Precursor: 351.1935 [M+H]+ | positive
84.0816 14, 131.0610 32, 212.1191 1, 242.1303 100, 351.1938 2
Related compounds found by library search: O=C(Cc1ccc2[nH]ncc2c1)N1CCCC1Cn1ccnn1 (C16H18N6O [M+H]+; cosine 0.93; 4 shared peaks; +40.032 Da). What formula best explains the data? C19H22N6O. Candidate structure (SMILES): C1(c2cn(CC3CCCN3C(=O)Cc3ccc4[nH]ncc4c3)nn2)CC1. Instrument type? Bruker timsTOF Pro 2. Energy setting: stepped 20/40/60 eV. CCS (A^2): 176.6.
